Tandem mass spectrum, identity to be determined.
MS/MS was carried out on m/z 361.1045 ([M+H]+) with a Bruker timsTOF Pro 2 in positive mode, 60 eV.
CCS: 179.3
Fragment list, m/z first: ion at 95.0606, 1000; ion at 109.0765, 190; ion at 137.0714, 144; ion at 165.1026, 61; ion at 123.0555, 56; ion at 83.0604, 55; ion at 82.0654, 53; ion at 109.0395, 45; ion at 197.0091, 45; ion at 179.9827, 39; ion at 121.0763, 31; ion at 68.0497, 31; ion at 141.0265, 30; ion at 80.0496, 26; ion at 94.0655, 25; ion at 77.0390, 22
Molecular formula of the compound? C15H16ClF3N4O. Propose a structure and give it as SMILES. Cn1cc(C2OCCCC2Nc2ncc(C(F)(F)F)cc2Cl)cn1.
